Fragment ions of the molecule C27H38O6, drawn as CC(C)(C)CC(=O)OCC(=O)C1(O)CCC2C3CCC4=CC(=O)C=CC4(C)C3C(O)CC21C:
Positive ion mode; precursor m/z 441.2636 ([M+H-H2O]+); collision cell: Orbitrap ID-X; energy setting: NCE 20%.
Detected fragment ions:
57.070 364 C4H9+
99.080 999 C6H11O+
147.080 482 C10H11O+
307.169 415 C21H23O2+
325.179 360 C21H25O3+
441.264 350 C27H37O5+
